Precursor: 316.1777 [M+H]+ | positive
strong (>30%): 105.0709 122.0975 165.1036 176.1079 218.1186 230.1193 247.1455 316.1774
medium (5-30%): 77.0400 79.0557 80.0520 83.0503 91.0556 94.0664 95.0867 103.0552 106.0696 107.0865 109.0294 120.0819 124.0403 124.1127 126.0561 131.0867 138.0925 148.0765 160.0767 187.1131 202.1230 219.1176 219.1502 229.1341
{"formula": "C16H21N5O2", "precursor_ion": "C16H22N5O2+", "smiles": "NC1CC12CCC(NC(=O)c1ccc(Cn3ccnn3)o1)CC2", "instrument": "Bruker timsTOF Pro 2", "collision_energy": "stepped 20/40/60 eV", "ccs": "173.6"}
